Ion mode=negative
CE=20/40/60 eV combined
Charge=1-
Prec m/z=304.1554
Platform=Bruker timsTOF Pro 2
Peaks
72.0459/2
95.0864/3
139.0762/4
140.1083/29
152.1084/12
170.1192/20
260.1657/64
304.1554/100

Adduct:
[M-H]-
From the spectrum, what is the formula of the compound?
C17H23NO4
Parent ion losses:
CO2 (carbon dioxide) to 260.1657
Propose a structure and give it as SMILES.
CN(Cc1ccc(C(=O)O)cc1)C(=O)CCC1CCCCO1
